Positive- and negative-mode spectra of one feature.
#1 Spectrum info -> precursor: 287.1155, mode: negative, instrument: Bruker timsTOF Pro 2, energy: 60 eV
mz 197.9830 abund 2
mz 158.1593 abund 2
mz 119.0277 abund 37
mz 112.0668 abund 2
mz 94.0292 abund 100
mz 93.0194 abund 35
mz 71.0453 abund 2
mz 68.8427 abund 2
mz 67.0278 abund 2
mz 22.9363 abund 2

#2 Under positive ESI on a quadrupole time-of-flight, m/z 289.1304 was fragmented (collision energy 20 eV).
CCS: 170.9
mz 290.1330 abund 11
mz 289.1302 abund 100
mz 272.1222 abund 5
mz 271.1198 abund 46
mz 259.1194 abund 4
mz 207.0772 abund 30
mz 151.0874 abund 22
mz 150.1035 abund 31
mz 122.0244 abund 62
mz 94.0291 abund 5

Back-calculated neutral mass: 288.1228 from 287.1155 as [M-H]-, 288.1231 from 289.1304 as [M+H]+.
What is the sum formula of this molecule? C14H16N4O3. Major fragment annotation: from the [M-H]- precursor, 94.0292 C5H4NO-. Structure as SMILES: c1cnn(C)c1C1OCCC1NC(=O)c1cncc(O)c1.
